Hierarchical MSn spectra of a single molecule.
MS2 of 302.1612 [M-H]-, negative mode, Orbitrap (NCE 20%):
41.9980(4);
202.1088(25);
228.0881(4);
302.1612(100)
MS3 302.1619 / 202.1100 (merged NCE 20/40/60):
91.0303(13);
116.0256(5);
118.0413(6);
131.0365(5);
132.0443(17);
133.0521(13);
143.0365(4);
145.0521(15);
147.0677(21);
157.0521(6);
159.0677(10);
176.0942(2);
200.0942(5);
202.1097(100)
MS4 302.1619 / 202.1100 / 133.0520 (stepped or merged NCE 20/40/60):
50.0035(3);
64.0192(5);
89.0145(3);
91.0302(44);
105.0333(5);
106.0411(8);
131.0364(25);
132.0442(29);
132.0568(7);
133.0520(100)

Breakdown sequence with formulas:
C15H20N5O2-, minus C5H8O2 gives C10H12N5-, minus C4H7N gives C6H5N4-
{"formula": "C15H21N5O2", "smiles": "CC(C)(C)OC(=O)N1CCN(c2ncnc3cc[nH]c23)CC1"}
